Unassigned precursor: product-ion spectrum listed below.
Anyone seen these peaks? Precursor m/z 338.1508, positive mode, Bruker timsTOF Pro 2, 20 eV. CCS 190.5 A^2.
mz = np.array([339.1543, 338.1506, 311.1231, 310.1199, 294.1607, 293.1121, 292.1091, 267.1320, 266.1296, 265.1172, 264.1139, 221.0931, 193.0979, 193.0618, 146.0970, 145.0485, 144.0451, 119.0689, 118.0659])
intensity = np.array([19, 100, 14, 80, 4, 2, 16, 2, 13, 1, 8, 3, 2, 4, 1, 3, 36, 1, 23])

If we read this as [M+H]+, the neutral should be 338.1508 - 1.0073 = 337.1435 Da.
10 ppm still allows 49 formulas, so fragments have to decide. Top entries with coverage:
C10H21FN7O3P +2.3 ppm, 85%
C17H24NO4P -2.3 ppm, 81%
C19H19N3O3 +2.6 ppm, 84%
C13H20N7O2P +5.7 ppm, 84%
C12H16FN9O2 +7.2 ppm, 85%
Coverage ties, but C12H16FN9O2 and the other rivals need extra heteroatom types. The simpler C19H19N3O3 is right (+2.6 ppm; RDBE 12).
Product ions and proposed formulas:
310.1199 C17H16N3O3+, loss of ethylene (C2H4)
294.1607 C18H20N3O+, loss of carbon dioxide (CO2)
292.1091 C17H14N3O2+, loss of ethanol (C2H6O)
266.1296 C16H16N3O+, loss of C3H4O2
264.1139 C16H14N3O+, loss of C3H6O2 (methyl acetate or propionic acid)
193.0618 C9H9N2O3+, loss of C10H11N
144.0451 C9H6NO+, loss of C10H14N2O2
118.0659 C8H8N+, loss of C11H12N2O3
Suggested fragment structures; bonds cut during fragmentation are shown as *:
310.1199 *OC(=O)N(C)c1ccc(NC(=O)c2ccc3cc[nH]c3c2)cc1
292.1091 *C(=O)N(C)c1ccc(NC(=O)c2ccc3cc[nH]c3c2)cc1
266.1296 *N(C)c1ccc(NC(=O)c2ccc3cc[nH]c3c2)cc1
264.1139 *N(C)c1ccc(NC(=O)c2ccc3cc[nH]c3c2)cc1
The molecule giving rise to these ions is CCOC(=O)N(C)c1ccc(NC(=O)c2ccc3cc[nH]c3c2)cc1 (C19H19N3O3).
